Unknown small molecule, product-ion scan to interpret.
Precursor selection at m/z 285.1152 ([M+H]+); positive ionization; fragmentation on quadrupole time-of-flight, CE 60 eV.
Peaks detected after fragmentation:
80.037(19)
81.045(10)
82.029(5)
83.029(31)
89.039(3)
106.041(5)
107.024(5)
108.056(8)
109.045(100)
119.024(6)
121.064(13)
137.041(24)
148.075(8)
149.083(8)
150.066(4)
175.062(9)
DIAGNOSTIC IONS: 109.045 = fluorobenzyl
FORMULA: C15H13FN4O
SMILES: Cc1nc2ccc(NC(=O)c3ccc(F)c(C)c3)cn2n1
